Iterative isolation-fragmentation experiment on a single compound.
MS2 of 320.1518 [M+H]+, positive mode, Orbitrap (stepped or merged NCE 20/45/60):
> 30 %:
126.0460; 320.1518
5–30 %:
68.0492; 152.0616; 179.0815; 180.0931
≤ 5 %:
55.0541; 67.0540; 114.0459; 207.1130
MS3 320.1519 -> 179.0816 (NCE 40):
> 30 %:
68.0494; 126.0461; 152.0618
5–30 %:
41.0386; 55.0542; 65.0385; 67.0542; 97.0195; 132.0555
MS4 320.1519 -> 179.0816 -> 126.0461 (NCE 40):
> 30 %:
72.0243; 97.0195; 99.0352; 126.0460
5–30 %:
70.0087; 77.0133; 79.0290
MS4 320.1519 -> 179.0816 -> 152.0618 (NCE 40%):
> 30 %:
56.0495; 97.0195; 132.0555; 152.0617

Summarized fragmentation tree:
C15H19FN5O2+ -(C6H8FN3)-> C9H11N2O2+
{"formula": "C15H18FN5O2", "smiles": "O=C1CN(C2CCN(c3ncncc3F)CC2)C(=O)N1C1CC1"}
